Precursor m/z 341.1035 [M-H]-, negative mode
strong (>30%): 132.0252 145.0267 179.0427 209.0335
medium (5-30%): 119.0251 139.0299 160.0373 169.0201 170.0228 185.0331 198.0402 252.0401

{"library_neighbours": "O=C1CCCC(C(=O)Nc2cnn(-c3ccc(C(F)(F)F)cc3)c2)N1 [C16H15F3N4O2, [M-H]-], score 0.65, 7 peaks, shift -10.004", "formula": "C15H14F4N4O", "precursor_ion": "C15H13F4N4O-", "fragments": "252.0401 C11H5F3N3O-; 209.0335 C10H4F3N2-; 169.0201 C10H2FN2-; 145.0267 C7H4F3-; 119.0251 C6H3N2O-", "rdbe": "9", "smiles": "O=C(Nc1cnn(-c2ccc(C(F)(F)F)cc2)c1)C1CC(F)CN1", "instrument": "Bruker timsTOF Pro 2", "collision_energy": "60 eV", "ccs": "178.5"}
